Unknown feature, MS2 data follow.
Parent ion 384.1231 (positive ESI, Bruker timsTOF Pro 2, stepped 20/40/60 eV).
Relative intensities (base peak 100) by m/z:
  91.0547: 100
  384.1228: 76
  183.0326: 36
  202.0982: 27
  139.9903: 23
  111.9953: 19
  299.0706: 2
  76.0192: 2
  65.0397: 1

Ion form [M+H]+; neutral M computed as 384.1231 - 1.0073 = 383.1158.
Elemental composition C19H18ClN5O2 (+2.4 ppm, RDBE 13), picked from 131 formulas within 10 ppm.
Main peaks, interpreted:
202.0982 C11H12N3O+, loss of C8H7ClN2O
183.0326 C8H8ClN2O+, loss of C11H11N3O
139.9903 C6H3ClNO+, loss of C13H16N4O
111.9953 C5H3ClN+, loss of C14H16N4O2
91.0547 C7H7+, loss of C12H12ClN5O2; benzyl/tropylium
Substructure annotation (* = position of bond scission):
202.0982 *OCC(*)c1ncn(Cc2ccccc2)n1
183.0326 *CCN(*)C(=O)c1cncc(Cl)c1
139.9903 *C(=O)c1cncc(Cl)c1
111.9953 *c1cncc(Cl)c1
Structure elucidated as O=C(c1cncc(Cl)c1)N1CCOCC1c1ncn(Cc2ccccc2)n1; its formula is C19H18ClN5O2.
Why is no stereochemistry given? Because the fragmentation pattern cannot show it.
